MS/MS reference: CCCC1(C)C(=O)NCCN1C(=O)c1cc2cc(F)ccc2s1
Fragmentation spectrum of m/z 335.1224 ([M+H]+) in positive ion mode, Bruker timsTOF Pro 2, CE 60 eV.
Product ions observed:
m/e	I	label
107.030	37
151.002	59	C8H4FS+
178.997	100	C9H4FOS+
222.039	2	C11H9FNOS+
